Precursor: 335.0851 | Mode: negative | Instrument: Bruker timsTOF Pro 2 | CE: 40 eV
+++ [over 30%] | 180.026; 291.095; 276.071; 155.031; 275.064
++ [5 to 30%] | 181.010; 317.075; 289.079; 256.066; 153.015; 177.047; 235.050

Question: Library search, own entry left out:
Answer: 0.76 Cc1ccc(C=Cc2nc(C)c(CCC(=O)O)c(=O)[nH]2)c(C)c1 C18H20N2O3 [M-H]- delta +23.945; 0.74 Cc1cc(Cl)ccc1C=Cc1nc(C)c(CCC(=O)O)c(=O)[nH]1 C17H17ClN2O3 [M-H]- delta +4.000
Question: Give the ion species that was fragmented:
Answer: [M-H]-
Question: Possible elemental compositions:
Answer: C16H14F2N2O4 (+0.6 ppm), C11H12N8O5 (-2.1 ppm), C9H19F3N4O2S2 (+6.6 ppm), C19H16ClF3 (+9.3 ppm); 95 CHNOPSFCl formulas within 10 ppm
Question: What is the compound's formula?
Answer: C16H14F2N2O4
Question: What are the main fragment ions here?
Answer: 317.075 C16H11F2N2O3-, 291.095 C15H13F2N2O2-, 289.079 C15H11F2N2O2-, 275.064 C14H9F2N2O2-, 155.031 C8H5F2O-
Question: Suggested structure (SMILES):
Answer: c1c(C=Cc2nc(C)c(CCC(=O)O)c(=O)[nH]2)cc(F)c(O)c1F
Question: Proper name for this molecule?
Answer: 3-{2-[2-(3,5-difluoro-4-hydroxyphenyl)ethenyl]-4-methyl-6-oxo-1,6-dihydropyrimidin-5-yl}propanoic acid
